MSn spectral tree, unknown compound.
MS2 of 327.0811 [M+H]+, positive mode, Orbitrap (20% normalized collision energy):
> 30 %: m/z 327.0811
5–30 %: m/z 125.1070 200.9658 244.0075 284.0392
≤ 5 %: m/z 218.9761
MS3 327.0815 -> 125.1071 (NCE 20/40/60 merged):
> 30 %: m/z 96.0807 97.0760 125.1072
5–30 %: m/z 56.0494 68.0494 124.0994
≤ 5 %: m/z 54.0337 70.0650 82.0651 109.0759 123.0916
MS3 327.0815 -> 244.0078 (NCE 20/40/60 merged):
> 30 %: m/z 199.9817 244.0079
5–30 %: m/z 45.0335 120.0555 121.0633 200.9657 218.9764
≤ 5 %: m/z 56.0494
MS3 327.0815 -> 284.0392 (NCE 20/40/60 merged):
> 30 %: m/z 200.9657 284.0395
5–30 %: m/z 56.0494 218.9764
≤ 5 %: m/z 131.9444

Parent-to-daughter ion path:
C13H20BrN4O+ -(C6H7BrN2O)-> C7H13N2+
C13H20BrN4O+ -(C5H9N)-> C8H11BrN3O+
C13H20BrN4O+ -(C2H5N)-> C11H15BrN3O+
{"formula": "C13H19BrN4O", "name": "2-[(4-bromo-1,5-dimethyl-1H-pyrazol-3-yl)carbonyl]octahydropyrrolo[1,2-a]pyrazine", "smiles": "Cc1c(Br)c(C(=O)N2CCN3CCCC3C2)nn1C"}
